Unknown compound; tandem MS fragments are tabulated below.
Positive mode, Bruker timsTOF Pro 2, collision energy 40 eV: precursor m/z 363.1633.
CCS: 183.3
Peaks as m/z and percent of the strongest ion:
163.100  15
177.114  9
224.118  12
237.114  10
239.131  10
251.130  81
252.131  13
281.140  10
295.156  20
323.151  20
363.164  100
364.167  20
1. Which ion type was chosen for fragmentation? [M+H]+
2. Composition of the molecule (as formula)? C18H20F2N4O2
3. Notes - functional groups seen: aniline nitrogen, benzene ring, morpholine, pyrimidine
4. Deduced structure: FC(F)Oc1cccc(C2CN(c3cc(NC4CC4)ncn3)CCO2)c1
